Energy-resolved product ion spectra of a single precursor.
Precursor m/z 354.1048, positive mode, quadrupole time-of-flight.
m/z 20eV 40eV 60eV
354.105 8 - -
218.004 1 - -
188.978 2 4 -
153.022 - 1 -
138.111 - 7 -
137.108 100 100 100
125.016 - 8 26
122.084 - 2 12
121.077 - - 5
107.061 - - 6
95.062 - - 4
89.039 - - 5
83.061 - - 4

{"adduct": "[M+H]+", "fragments": "137.108 C8H13N2+, 122.084 C7H10N2+", "formula": "C16H20ClN3O2S", "smiles": "Cc1ccc(S(=O)(=O)N2CC(C)(C)C2c2nccn2C)cc1Cl"}
